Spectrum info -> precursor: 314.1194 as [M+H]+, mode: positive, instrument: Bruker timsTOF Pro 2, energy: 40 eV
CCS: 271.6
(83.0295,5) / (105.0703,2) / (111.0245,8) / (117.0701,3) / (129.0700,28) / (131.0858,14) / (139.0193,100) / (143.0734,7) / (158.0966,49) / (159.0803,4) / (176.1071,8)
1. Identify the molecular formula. C18H16FNO3
2. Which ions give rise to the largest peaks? 158.0966 C11H12N+, 139.0193 C7H4FO2+, 129.0700 C10H9+
3. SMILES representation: O=C(c1ccc(F)cc1O)N1CCC2(C1)OCc1ccccc12
4. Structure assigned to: 5-fluoro-2-({3H-spiro[2-benzofuran-1,3'-pyrrolidin]-1'-yl}carbonyl)phenol
